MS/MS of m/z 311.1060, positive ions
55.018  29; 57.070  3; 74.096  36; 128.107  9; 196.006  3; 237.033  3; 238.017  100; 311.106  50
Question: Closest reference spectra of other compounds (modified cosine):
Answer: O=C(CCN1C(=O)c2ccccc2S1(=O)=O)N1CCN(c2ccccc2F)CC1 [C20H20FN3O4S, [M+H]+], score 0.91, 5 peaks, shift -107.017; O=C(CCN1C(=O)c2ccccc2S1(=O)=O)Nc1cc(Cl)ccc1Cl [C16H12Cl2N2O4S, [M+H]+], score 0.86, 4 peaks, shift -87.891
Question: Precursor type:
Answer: [M+H]+
Question: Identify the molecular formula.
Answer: C14H18N2O4S
Question: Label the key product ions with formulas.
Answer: 238.017 C10H8NO4S+, 196.006 C8H6NO3S+, 128.107 C7H14NO+, 74.096 C4H12N+, 55.018 C3H3O+
Question: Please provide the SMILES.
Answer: CC(C)CNC(=O)CCN1C(=O)c2ccccc2S1(=O)=O
Question: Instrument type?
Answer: Orbitrap ID-X
Question: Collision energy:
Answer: NCE 20%
